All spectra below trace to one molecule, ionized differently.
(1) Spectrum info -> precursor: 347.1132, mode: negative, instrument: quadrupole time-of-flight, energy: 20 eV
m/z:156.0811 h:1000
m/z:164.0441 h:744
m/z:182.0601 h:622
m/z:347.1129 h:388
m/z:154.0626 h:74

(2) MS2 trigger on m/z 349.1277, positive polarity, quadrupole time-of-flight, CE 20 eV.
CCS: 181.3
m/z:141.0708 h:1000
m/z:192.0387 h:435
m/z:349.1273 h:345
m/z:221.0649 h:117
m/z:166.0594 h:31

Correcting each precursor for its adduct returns 348.1205 from 347.1132 as [M-H]-; 348.1204 from 349.1277 as [M+H]+.
1. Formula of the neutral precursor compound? C17H15F3N4O
2. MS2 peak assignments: from the [M+H]+ precursor, 221.0649 C7H8F3N4O+; 192.0387 C6H5F3N3O+; 166.0594 C5H7F3N3+
3. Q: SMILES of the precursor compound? O=C(NCc1ccc2ccccc2c1)Nc1cnn(CC(F)(F)F)c1
